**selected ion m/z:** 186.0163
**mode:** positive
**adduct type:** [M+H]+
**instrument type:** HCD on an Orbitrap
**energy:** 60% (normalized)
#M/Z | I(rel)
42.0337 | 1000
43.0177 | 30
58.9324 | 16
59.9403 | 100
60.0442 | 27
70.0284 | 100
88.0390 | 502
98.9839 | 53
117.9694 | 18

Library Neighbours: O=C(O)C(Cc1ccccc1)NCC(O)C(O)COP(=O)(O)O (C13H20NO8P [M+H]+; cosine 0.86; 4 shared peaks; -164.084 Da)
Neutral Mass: 185.0089
Formula: C3H8NO6P
Precursor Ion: C3H9NO6P+
Fragments: 98.9839 H4O4P+, 88.0390 C3H6NO2+, 70.0284 C3H4NO+, 43.0177 C2H3O+, 42.0337 C2H4N+
Neutral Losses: C3H5NO2 (a serine residue) to 98.9839, H3O4P (phosphoric acid) to 88.0390
Groups: carboxylic acid, primary amine, phosphate
Smiles: O=C(O)C(N)COP(=O)(O)O
Name: dl-O-Phosphoserine
